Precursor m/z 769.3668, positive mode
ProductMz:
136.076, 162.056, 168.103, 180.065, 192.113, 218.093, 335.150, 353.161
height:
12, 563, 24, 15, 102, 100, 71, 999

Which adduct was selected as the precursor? [2M+H]+. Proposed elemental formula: C20H24N4O4. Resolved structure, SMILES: CCc1[nH]c(C(=O)Nc2cccc(N3CCCNC3=O)c2)c(C)c1C(=O)OC. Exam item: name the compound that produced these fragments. methyl 2-ethyl-4-methyl-5-{[3-(2-oxo-1,3-diazinan-1-yl)phenyl]carbamoyl}-1H-pyrrole-3-carboxylate. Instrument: Bruker timsTOF Pro 2. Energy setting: 60 eV. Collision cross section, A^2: 272.5.
